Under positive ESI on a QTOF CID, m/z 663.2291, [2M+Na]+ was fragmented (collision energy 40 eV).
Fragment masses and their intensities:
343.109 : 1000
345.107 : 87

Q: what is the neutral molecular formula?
C16H20N2O3S
